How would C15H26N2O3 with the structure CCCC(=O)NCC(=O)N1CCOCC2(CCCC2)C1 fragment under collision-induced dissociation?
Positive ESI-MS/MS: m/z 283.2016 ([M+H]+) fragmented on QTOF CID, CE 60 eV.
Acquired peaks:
over 30%: m/z 95.087
5 to 30%: m/z 74.061, 79.054, 88.075, 93.071, 110.098, 111.105, 156.139
up to 5%: m/z 67.056, 71.051, 72.045, 77.039, 78.033, 80.062, 82.065, 124.112
